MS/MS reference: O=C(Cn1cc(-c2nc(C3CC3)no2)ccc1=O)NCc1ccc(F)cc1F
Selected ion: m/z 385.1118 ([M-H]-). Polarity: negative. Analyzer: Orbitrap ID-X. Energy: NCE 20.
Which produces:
41.9979[7.3],105.0450[2.2],149.0345[2.1],162.0349[3.8],173.0709[5.8],188.0579[28.3],189.0657[14.3],202.0610[37.0],216.0765[100.0],241.0717[15.6],385.1105[39.1]
